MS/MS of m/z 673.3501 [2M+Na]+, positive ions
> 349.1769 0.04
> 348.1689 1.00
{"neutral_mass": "325.1790", "formula": "C19H23N3O2", "fragments": "348.1689 C19H23N3NaO2+", "instrument": "Bruker timsTOF Pro 2", "collision_energy": "20 eV", "ccs": "272.7"}
